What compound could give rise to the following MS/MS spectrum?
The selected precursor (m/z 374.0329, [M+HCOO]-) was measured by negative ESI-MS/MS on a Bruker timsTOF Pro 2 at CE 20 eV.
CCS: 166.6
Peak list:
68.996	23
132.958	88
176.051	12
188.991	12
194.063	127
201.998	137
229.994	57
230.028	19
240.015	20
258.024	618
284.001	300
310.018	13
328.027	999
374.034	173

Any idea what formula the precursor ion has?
C12H12F4NO6S-
NEUTRAL_LOSSES:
CH2O2 (formic acid from the adduct) to 328.027
Elemental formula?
C11H11F4NO4S
Ring/double-bond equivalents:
5
Detected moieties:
alcohol; aniline nitrogen; benzene ring; pyrrolidine; trifluoromethyl; aryl fluoride
Best-matching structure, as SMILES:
O=S(=O)(c1cc(F)ccc1N1CC(O)C(O)C1)C(F)(F)F
